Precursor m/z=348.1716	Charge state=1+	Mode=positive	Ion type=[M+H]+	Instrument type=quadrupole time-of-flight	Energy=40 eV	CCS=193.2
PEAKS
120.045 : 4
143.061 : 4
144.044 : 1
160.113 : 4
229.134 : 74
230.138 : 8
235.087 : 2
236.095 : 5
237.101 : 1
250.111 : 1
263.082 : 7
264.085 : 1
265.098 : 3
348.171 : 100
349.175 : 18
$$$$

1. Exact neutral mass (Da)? 347.1634
2. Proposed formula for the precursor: C21H22N3O2+
3. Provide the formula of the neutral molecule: C21H21N3O2
4. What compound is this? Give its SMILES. Cc1nc2ccccc2c(=O)n1-c1ccc(C(=O)N2CCCC2C)cc1
5. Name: 2-methyl-3-[4-(2-methylpyrrolidine-1-carbonyl)phenyl]-3,4-dihydroquinazolin-4-one
